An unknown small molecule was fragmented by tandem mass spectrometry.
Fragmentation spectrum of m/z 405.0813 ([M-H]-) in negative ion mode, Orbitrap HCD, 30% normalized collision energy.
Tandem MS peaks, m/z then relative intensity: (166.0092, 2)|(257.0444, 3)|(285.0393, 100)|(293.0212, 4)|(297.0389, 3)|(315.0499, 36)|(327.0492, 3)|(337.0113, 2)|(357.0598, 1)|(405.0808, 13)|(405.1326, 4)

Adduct [M-H]- -> M = 405.0813 + 1.0073 = 406.0886 Da
115 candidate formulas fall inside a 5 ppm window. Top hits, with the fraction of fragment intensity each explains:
C11H21F2N4O6PS -0.4 ppm, 97%
C13H19N4O9P -1.0 ppm, 98%
C19H18O10 -3.5 ppm, 95%
Tie-break: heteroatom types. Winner C19H18O10 (-3.5 ppm, RDBE 11); runner-up C13H19N4O9P needs more element kinds.
How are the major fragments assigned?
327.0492 C17H11O7-, loss of C2H6O3
315.0499 C16H11O7-, loss of C3H6O3
285.0393 C15H9O6-, loss of C4H8O4
Annotated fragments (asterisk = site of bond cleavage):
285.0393 *C(O)C(*)c1c(O)cc(O)c2c(=O)c3cc(O)ccc3oc12
Final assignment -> Lancerin, C19H18O10, O=c1c2cc(O)ccc2oc2c(C3OC(CO)C(O)C(O)C3O)c(O)cc(O)c12
State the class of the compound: Organoheterocyclic compounds > Benzopyrans > 1-benzopyrans
